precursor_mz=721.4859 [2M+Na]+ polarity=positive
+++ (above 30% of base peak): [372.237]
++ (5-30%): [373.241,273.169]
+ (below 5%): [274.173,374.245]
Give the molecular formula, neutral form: C18H31N5O2. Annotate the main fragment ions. 372.237 C18H31N5NaO2+, 273.169 C13H22N4NaO+. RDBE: 6. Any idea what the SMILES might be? CC(C)N(C)c1cnn(C2CCCN(C(=O)NC(C)(C)C)C2)c(=O)c1. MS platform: Bruker timsTOF Pro 2. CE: 60 eV. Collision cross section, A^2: 282.6.
